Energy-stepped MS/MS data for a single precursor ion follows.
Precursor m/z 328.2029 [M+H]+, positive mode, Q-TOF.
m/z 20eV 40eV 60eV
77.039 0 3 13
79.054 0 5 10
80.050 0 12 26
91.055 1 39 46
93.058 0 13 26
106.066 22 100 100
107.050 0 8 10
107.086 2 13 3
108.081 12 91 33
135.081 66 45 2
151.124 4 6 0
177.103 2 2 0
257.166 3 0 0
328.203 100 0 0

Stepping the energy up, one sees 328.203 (C19H26N3O2+) lose its lead to 106.066 (C7H8N+).
Q: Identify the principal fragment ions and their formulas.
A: 135.081 C9H11O+; 108.081 C7H10N+; 107.086 C8H11+; 107.050 C7H7O+; 106.066 C7H8N+; 93.058 C6H7N+; 91.055 C7H7+; 80.050 C5H6N+
Q: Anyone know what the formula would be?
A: C19H25N3O2
Q: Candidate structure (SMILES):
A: C(C)(c1cccnc1)N(CC)C(=O)NCc1ccccc1OCC
